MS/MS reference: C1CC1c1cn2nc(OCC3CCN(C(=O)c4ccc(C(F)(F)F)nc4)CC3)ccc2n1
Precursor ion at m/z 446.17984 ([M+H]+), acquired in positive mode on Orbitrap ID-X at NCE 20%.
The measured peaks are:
98.09604 24
176.08168 4
271.10590 3
349.09100 37
446.18051 100
